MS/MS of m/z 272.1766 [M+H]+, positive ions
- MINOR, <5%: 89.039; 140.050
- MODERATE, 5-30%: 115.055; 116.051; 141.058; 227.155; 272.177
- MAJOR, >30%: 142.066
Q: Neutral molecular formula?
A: C16H21N3O
Q: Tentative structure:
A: CC(C)C(C)(NCc1ccc2ncccc2c1)C(N)=O
Q: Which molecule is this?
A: 2,3-dimethyl-2-{[(quinolin-6-yl)methyl]amino}butanamide
Q: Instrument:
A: Bruker timsTOF Pro 2
Q: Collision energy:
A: 20/40/60 eV combined
Q: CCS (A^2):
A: 169.2
